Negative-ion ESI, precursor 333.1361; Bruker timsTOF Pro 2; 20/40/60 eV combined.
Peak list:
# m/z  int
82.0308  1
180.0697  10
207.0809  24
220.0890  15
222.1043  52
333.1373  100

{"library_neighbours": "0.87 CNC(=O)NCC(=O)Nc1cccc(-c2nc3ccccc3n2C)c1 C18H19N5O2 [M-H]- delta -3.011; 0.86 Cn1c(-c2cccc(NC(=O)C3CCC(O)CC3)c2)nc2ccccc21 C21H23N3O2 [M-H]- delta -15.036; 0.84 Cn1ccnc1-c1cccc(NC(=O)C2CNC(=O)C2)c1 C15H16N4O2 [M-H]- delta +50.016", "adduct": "[M-H]-", "formula": "C19H18N4O2", "precursor_ion": "C19H17N4O2-", "groups": "amide, lactam, benzene ring, imidazole", "smiles": "Cn1c(-c2cccc(NC(=O)C3CCC(=O)N3)c2)nc2ccccc21"}
